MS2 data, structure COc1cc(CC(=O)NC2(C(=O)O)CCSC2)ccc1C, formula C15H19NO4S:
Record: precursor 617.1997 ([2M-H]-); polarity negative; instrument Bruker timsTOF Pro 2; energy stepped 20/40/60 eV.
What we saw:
strong (>30%): 218.1191 308.0960
medium (5-30%): 102.0385 135.0819 146.0282 264.1062
Collision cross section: 239.6
